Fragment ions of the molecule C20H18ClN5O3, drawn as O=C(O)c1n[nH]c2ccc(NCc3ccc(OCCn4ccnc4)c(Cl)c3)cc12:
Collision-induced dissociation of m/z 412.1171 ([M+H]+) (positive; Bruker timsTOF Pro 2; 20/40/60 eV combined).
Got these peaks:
strong (>30%): 95.061 [C5H7N2+] 235.064 [C12H12ClN2O+] 368.127 [C19H19ClN5O+] 412.117 [C20H19ClN5O3+]
weak (<5%): 141.011 [C7H6ClO+]
CCS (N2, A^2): 188.8
